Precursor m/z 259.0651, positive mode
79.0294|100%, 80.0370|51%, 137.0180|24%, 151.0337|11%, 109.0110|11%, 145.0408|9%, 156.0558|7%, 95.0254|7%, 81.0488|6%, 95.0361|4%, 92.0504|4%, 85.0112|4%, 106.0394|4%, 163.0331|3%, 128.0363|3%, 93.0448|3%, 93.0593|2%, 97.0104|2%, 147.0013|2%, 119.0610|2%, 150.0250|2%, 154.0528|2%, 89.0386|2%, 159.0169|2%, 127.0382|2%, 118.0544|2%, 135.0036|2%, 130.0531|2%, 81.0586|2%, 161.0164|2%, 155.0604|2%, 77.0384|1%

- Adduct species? [M+H]+
- Which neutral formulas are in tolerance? C12H10N4OS (+1.1 ppm), C8H13ClF2N2O3 (-1.8 ppm), C10H12FN2O3P (+3.4 ppm), C7H5F3N8 (-4.3 ppm), C7H16FN2O3PS (-9.7 ppm); 31 CHNOPSFCl formulas within 10 ppm
- Anyone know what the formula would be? C12H10N4OS
- Fragment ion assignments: 163.0331 C8H7N2S+; 151.0337 C7H7N2S+; 137.0180 C6H5N2S+; 109.0110 C6H5S+; 106.0394 C5H4N3+; 80.0370 C4H4N2+; 79.0294 C4H3N2+
- What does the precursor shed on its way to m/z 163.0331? C4H4N2O
- Inferred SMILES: Cc1sc(NC(=O)c2cnccn2)c(C#N)c1C
- Instrument: Bruker timsTOF Pro 2
- Energy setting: 60 eV
- Collision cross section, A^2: 156.6
